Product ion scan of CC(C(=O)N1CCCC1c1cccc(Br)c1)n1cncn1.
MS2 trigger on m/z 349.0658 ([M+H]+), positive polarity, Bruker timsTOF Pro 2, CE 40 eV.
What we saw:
(70.0652, 15) (C4H8N+)
(128.0624, 18) (C10H8+)
(129.0703, 42) (C10H9+)
(130.0781, 100) (C10H10+)
(208.9962, 17) (C10H10Br+)
(252.0387, 37) (C12H15BrN+)
